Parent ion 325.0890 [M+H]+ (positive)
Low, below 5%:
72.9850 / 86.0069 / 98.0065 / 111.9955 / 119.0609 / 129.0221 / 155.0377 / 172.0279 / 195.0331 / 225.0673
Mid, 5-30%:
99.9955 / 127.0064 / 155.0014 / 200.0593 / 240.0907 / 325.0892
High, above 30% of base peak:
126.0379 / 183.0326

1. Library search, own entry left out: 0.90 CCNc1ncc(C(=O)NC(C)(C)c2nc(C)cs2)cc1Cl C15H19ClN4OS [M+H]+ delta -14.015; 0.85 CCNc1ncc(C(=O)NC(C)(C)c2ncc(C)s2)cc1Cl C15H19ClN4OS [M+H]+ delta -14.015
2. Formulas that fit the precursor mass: C14H17ClN4OS (+1.7 ppm), C13H17N4O2PS (+2.3 ppm), C14H14ClFN4O2 (+8.6 ppm); 80 CHNOPSFCl formulas within 10 ppm
3. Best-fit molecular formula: C14H17ClN4OS
4. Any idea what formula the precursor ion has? C14H18ClN4OS+
5. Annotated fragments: 200.0593 C8H11ClN3O+; 183.0326 C8H8ClN2O+; 155.0014 C6H4ClN2O+; 127.0064 C5H4ClN2+; 126.0379 C6H8NS+
6. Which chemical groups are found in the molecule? amide; pyridine; thiazole; aryl chloride
7. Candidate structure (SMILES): CCNc1ncc(C(=O)NC(C)(C)c2nccs2)cc1Cl
8. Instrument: Bruker timsTOF Pro 2
9. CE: stepped 20/40/60 eV
10. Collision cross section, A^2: 179.0
